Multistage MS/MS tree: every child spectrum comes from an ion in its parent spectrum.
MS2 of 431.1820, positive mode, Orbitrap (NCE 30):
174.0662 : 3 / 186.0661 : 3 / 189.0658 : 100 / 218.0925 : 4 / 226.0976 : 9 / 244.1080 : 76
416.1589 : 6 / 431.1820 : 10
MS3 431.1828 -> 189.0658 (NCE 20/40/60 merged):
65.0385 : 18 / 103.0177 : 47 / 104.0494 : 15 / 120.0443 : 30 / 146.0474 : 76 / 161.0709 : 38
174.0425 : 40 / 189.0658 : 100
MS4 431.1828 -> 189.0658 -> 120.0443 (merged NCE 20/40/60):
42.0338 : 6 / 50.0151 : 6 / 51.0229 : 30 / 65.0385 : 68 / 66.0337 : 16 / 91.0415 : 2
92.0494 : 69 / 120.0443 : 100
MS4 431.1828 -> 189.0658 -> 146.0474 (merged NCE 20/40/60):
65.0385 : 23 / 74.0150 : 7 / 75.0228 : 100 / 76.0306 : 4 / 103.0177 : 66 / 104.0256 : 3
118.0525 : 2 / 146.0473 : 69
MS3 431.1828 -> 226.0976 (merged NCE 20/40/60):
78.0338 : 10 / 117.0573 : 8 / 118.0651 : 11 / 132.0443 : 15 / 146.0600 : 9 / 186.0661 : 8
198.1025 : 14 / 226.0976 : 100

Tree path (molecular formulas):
C23H23N6O3+ -(C13H14N4O)-> C10H9N2O2+ -(C3H3NO)-> C7H6NO+
C23H23N6O3+ -(C13H14N4O)-> C10H9N2O2+ -(C2H3O)-> C8H6N2O+
C23H23N6O3+ -(C10H11N3O2)-> C13H12N3O+
1. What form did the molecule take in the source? [M+H]+
2. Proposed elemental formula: C23H22N6O3
3. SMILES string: c1(-c2cccnc2)ccc(=O)n(CC2CN(C(=O)c3ccc4c(OC)n(C)nc4c3)C2)n1
